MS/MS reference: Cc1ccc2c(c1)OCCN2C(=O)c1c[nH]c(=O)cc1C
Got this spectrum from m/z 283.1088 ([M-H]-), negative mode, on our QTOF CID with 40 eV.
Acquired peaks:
**major (over 30%)** 107.038 / 132.046 / 148.077
**moderate (5 to 30%)** 107.051 / 122.061 / 134.026 / 135.034 / 136.040 / 146.062
**minor (up to 5%)** 106.029 / 121.053
CCS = 171.4
